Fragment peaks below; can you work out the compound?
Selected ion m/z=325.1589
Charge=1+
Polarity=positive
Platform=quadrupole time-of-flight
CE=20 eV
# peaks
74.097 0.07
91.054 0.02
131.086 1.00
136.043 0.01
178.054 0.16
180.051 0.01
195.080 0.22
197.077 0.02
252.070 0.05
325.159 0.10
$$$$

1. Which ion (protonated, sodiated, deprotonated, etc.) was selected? [M+H]+
2. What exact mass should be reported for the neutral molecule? 324.1508
3. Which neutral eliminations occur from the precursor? C4H11N (diethylamine) to 252.070
4. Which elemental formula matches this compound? C16H24N2O3S
5. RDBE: 6
6. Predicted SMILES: CCN(CC)S(=O)(=O)CC(=O)NC1CCc2ccccc2C1
7. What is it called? 2-(diethylsulfamoyl)-N-(1,2,3,4-tetrahydronaphthalen-2-yl)acetamide
